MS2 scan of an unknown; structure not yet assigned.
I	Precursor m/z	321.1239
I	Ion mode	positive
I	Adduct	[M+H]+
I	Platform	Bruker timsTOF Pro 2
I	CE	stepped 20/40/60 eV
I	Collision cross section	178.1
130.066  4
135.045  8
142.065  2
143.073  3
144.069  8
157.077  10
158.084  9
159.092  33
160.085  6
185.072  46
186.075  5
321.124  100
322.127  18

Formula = C19H16N2O3
Smiles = Cc1ccc(NC(=O)Cc2ccc3c(c2)OCO3)c2cccnc12
